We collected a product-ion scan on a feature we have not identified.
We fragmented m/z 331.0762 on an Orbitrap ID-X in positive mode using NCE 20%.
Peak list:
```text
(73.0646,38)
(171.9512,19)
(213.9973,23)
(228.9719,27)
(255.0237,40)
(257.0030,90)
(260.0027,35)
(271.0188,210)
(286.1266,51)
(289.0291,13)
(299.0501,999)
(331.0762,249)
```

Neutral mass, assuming [M+H]+: 331.0762 - 1.0073 = 330.0689 Da.
Allowing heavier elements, C12H19BrN4O2 fits at -0.6 ppm (RDBE 5).
Taking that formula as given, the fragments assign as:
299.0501 C11H16BrN4O+, loss of methanol (CH4O)
271.0188 C9H12BrN4O+, loss of C3H8O
260.0027 C8H11BrN3O2+, loss of C4H9N
257.0030 C8H10BrN4O+, loss of C4H10O
255.0237 C9H12BrN4+, loss of C3H8O2
73.0646 C4H9O+, loss of C8H11BrN4O
Suggested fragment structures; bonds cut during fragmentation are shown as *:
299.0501 *CCCNC(=O)c1nc(NC(C)C)ncc1Br
271.0188 *CNC(=O)c1nc(NC(C)C)ncc1Br
260.0027 *OCCCNC(=O)c1nc(*)ncc1Br
257.0030 *NC(=O)c1nc(NC(C)C)ncc1Br
Confirmed: COCCCNC(=O)c1nc(NC(C)C)ncc1Br (C12H19BrN4O2).
